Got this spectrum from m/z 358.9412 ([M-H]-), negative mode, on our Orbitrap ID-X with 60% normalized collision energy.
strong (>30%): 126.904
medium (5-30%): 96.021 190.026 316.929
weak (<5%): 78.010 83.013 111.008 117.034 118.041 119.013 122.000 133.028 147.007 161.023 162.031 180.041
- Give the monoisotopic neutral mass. 359.9495
- Can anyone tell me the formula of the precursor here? C12H8IO5-
- What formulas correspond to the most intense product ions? 316.929 C10H6IO4-, 190.026 C10H6O4-, 126.904 I-
- Write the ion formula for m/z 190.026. C10H6O4-
- Which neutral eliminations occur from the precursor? C2H2O (ketene) to 316.929
- Which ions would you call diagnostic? 126.904 = iodide
- Top-ranked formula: C12H9IO5
- How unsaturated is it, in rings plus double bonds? 8
- Substructures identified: ester; phenol; benzene ring
- Putative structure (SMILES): O(C(C)=O)c1cc(O)c(I)c2oc(C)cc(=O)c12
